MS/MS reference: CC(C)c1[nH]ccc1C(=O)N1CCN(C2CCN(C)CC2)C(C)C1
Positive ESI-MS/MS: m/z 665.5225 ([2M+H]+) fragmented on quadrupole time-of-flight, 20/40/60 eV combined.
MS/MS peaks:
# S [over 30%]
333.267
# M [5 to 30%]
223.150, 136.074, 98.097
